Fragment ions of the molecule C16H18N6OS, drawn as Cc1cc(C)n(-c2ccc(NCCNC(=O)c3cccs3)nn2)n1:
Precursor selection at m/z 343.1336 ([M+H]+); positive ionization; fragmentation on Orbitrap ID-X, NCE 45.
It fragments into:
110.9898=86 = C5H3OS+
154.0319=100 = C7H8NOS+
190.1087=28 = C9H12N5+
216.1244=35 = C11H14N5+
325.1227=13 = C16H17N6S+
